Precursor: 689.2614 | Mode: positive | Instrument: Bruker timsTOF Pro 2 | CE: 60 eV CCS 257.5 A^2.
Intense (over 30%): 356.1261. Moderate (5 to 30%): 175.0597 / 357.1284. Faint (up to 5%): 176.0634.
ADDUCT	[2M+Na]+
FORMULA	C16H20ClN5O
FRAGMENTS	175.0597 C6H8N4NaO+
SMILES	CCn1cc(CNC(=O)N2CCCC2c2ccccc2Cl)nn1
